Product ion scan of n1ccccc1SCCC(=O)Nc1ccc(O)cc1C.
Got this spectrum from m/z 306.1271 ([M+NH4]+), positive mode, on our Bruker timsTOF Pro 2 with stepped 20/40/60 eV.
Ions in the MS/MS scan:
HIGH (30-100%):
112.0222 [C5H6NS+], 140.0171, 167.1186, 306.1276
MID (5-30%):
97.0767, 114.0377, 149.1082, 192.0483 [C10H10NOS+]
